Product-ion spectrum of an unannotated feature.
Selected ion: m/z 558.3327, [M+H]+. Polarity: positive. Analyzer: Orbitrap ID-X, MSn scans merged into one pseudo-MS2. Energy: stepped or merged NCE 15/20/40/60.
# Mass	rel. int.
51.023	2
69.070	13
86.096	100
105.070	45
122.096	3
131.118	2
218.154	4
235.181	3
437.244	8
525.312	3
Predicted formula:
C34H43N3O4
Substructure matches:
amide, benzene ring
What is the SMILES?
c1(C)cc(CCCC(CC(=O)NO)C(=O)NC(C(=O)NC(C)c2ccccc2)C(C)(C)C)ccc1-c1ccccc1
